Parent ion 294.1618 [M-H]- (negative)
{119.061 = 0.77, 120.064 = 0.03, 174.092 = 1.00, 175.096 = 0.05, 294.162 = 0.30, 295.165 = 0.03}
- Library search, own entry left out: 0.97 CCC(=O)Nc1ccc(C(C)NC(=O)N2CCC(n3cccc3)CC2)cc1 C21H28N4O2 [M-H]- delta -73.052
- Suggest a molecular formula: C18H21N3O
- Precursor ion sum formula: C18H20N3O-
- Fragment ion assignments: 174.092 C11H12NO-, 119.061 C7H7N2-
- Substructures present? amide, benzene ring, pyrazole
- Can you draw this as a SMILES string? Cc1ccc(C2CC2)c(C(=O)NC2CCCc3cn[nH]c32)c1
- Instrument: Bruker timsTOF Pro 2
- Energy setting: 20 eV
- Collision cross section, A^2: 175.5
